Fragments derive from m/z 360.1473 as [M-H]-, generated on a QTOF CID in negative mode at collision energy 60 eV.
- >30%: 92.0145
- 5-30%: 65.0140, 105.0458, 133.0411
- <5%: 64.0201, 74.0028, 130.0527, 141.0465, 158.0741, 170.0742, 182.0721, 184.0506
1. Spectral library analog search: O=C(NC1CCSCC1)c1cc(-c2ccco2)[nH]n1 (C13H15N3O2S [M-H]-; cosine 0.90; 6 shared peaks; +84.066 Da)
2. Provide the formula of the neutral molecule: C20H19N5O2
3. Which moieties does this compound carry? amide, benzene ring, furan, imidazole, pyrazole
4. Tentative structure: CCCn1ccnc1-c1cccc(NC(=O)c2cc(-c3ccco3)[nH]n2)c1
